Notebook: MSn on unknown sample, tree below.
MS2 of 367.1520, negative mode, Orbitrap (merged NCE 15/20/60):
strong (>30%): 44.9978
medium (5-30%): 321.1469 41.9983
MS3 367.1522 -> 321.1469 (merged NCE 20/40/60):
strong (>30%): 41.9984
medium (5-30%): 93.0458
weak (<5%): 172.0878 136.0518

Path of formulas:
C18H19N6O3- -(CH2O2)-> C17H17N6O-
Ion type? [M+HCOO]-
Best-fit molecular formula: C17H18N6O
Which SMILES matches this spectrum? NC(=O)c1cnccc1N1CCC(c2nnc3ccccn23)CC1
